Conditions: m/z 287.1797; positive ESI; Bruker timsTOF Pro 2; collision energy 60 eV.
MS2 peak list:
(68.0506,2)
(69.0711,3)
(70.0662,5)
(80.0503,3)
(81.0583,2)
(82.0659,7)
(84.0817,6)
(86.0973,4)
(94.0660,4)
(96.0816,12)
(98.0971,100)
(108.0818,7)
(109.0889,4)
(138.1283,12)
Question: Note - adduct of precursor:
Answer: [M+H]+
Question: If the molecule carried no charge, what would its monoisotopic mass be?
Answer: 286.1715
Question: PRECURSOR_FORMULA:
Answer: C14H27N2O2S+
Question: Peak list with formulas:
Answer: 138.1283 C9H16N+; 108.0818 C7H10N+; 98.0971 C6H12N+; 96.0816 C6H10N+; 82.0659 C5H8N+
Question: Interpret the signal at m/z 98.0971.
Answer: C6H12N+
Question: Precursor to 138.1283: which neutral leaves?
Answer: C5H11NO2S
Question: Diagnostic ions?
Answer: 84.0817 = tetrahydropyridinium (piperidine type)
Question: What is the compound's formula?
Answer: C14H26N2O2S
Question: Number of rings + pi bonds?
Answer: 3
Question: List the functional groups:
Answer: tertiary amine, sulfonamide, piperidine
Question: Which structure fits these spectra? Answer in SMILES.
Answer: O=S(=O)(C1CC1)N1CCC(CN2CCCCC2)CC1
Question: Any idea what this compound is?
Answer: 1-(cyclopropanesulfonyl)-4-[(piperidin-1-yl)methyl]piperidine
